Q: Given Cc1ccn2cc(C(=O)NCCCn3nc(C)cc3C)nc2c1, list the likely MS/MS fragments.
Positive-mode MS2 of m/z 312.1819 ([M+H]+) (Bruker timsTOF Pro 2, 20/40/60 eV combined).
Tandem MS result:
77.039 6
104.050 7
109.076 6
131.061 19
137.108 21
158.072 13
159.056 100
188.083 16
216.114 52
312.182 43
CCS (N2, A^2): 177.4
